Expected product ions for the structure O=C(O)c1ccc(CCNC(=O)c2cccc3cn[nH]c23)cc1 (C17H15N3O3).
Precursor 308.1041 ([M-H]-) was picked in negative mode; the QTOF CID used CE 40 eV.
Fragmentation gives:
91.0552 | 14 C7H7-; 103.0555 | 18 C8H7-; 115.0301 | 17 C7H3N2-; 117.0457 | 100 C7H5N2-; 135.0451 | 26 C8H7O2-; 142.0411 | 84 C8H4N3-; 147.0456 | 4 C9H7O2-; 160.0516 | 99 C8H6N3O-
CCS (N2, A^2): 168.6
